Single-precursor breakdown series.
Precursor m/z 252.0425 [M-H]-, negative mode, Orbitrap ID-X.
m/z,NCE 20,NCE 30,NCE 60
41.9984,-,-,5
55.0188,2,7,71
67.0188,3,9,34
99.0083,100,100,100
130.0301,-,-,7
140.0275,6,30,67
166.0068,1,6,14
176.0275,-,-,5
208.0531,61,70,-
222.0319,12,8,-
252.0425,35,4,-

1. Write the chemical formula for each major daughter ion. 222.0319 C11H9ClNO2-; 208.0531 C11H11ClNO-; 166.0068 C8H5ClNO-; 140.0275 C7H7ClN-; 99.0083 C4H3O3-; 67.0188 C4H3O-; 55.0188 C3H3O-
2. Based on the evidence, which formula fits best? C12H12ClNO3
3. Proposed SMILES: Cc1ccc(Cl)cc1N1CC(C(=O)O)CC1=O
